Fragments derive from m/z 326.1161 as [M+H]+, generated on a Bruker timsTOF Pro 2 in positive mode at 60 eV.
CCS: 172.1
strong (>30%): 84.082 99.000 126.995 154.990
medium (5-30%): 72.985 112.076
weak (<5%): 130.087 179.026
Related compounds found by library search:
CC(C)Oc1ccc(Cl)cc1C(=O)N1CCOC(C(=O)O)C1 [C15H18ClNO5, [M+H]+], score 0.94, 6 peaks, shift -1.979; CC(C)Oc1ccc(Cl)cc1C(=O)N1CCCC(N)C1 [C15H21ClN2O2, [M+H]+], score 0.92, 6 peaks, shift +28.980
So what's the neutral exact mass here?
325.1081
Deduce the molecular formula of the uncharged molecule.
C16H20ClNO4
Fragment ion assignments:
154.990 C7H4ClO2+; 126.995 C6H4ClO+; 112.076 C6H10NO+; 99.000 C5H4Cl+; 84.082 C5H10N+
Putative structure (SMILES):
CC(C)Oc1ccc(Cl)cc1C(=O)N1CCCC(C(=O)O)C1
